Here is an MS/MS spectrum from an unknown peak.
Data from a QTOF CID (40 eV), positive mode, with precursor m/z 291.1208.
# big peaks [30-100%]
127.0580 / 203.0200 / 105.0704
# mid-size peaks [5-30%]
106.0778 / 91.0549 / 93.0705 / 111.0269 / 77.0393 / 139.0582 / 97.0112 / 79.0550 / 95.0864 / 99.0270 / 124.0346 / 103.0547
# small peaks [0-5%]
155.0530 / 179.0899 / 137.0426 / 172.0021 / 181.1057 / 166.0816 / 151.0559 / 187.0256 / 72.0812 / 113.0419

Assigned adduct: [M+H]+. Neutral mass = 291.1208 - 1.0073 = 290.1135 Da.
Taking C12H22N2O2S2 from the 35 candidates at 10 ppm (+4.3 ppm error, RDBE 3).
Major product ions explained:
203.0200 C8H11O2S2+, loss of C4H12N2
139.0582 C8H11S+, loss of C4H12N2O2S
127.0580 C7H11S+, loss of C5H12N2O2S
124.0346 C7H8S+, loss of C5H15N2O2S
Compound: N-(2-amino-2-methylpropyl)-5-tert-butylthiophene-2-sulfonamide. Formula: C12H22N2O2S2. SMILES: O=S(=O)(NCC(C)(C)N)c1ccc(C(C)(C)C)s1.
